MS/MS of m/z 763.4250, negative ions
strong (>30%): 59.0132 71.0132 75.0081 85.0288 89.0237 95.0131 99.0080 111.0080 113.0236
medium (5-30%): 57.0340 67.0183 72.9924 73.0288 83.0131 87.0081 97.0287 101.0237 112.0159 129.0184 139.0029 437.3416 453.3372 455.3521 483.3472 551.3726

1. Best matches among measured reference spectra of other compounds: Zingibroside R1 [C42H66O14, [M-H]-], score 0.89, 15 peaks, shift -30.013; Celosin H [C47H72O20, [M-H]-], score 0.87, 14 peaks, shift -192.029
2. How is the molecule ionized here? [M-H]-
3. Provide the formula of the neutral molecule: C41H64O13
4. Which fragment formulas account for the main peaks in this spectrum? 113.0236 C5H5O3-, 111.0080 C5H3O3-, 99.0080 C4H3O3-, 95.0131 C5H3O2-, 89.0237 C3H5O3-, 85.0288 C4H5O2-, 71.0132 C3H3O2-, 59.0132 C2H3O2-
5. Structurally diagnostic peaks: 113.0236 = hexuronic-acid or hexose ring fragment; 59.0132 = acetate or sugar cross-ring ion
6. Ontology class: Lipids and lipid-like molecules > Prenol lipids > Terpene glycosides
7. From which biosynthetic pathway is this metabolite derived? Terpenoids > Triterpenoids
8. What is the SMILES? CC1(C)CCC2(C(=O)O)CCC3(C)C(=CCC4C5(C)CCC(OC6OC(C(=O)O)C(O)C(OC7OCC(O)C(O)C7O)C6O)C(C)(C)C5CCC43C)C2C1
9. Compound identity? Momordin Ic
10. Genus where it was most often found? Momordica
11. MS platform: Orbitrap ID-X
12. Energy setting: NCE 60%
